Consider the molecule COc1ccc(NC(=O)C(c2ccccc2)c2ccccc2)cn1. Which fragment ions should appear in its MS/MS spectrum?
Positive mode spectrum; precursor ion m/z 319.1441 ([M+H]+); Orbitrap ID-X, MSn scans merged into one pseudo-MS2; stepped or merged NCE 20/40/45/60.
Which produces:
#m/z (Th);RA;Ion
54.034;14;
55.042;7;
80.037;6;C4H4N2+
82.052;15;C4H6N2+
108.032;7;C5H4N2O+
109.040;12;C5H5N2O+
110.047;25;C5H6N2O+
124.063;8;C6H8N2O+
125.071;30;C6H9N2O+
136.027;10;C6H4N2O2+
137.035;7;C6H5N2O2+
151.050;28;C7H7N2O2+
152.062;18;
165.070;22;C13H9+
167.086;45;C13H11+
319.144;100;C20H19N2O2+
